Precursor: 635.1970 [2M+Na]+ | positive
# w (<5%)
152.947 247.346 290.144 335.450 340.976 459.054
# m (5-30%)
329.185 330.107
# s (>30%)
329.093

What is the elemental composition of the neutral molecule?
C15H18N2O3S
Note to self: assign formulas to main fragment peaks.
329.093 C15H18N2NaO3S+
Instrument:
Bruker timsTOF Pro 2
Collision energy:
40 eV
CCS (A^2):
229.7
